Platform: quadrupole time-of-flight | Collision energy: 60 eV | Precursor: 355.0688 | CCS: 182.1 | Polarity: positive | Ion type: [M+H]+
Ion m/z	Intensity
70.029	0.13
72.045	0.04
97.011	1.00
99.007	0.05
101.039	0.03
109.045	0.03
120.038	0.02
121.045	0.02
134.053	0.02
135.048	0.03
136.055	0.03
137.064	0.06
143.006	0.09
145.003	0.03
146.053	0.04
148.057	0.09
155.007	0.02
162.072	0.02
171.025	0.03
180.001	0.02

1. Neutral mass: 354.0605
2. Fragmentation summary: 148.057 C9H7FN+; 146.053 C10H7F+; 143.006 C7H5ClF+; 97.011 C5H5S+; 70.029 C3H4NO+
3. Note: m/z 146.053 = C10H7F+
4. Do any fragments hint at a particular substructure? 109.045 = fluorobenzyl
5. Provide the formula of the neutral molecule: C16H16ClFN2O2S
6. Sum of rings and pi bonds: 9
7. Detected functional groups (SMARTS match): urea, benzene ring, morpholine, thiophene, aryl fluoride, aryl chloride
8. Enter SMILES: c1(CNC(=O)N2CCOC(c3ccc(F)c(Cl)c3)C2)cccs1
